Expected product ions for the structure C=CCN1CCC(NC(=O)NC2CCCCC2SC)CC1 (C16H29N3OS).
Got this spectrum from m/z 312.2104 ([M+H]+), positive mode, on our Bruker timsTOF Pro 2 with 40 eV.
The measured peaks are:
70.0655:23[C4H8N+] 79.0543:34[C6H7+] 81.0701:254[C6H9+] 82.0655:94[C5H8N+] 94.0656:21[C6H8N+] 96.0815:102[C6H10N+] 98.0972:32[C6H12N+] 122.0975:97[C8H12N+] 124.1129:851[C8H14N+] 125.0721:307[C6H9N2O+] 129.0739:88[C7H13S+] 139.0867:46[C7H11N2O+] 146.1000:28[C7H16NS+] 167.1187:999[C9H15N2O+]
Ion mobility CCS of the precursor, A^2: 179.2
